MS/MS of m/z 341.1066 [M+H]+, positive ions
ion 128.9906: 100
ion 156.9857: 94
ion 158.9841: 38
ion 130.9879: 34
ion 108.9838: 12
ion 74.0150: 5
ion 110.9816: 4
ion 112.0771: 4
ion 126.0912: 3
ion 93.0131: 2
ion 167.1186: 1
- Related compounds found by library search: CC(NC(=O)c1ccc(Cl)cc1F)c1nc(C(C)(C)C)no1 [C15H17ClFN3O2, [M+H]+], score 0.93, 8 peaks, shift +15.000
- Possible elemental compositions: C16H18ClFN2O3 (+1.0 ppm), C10H21F4N2O2PS (-1.2 ppm), C13H19ClF2N2O4 (-2.4 ppm), C12H22ClF4O2P (+3.3 ppm); 85 CHNOPSFCl formulas within 10 ppm
- Formula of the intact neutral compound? C16H18ClFN2O3
- Main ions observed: 156.9857 C7H3ClFO+, 128.9906 C6H3ClF+, 112.0771 C6H10NO+, 108.9838 C6H2Cl+, 74.0150 C6H2+
- List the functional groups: amide; benzene ring; piperidine; morpholine; aryl fluoride; aryl chloride
- Enter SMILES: CC(=O)N1CCOC2CCN(C(=O)c3cccc(F)c3Cl)CC21
- MS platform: Bruker timsTOF Pro 2
- Collision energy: 60 eV
- Collision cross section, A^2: 169.4
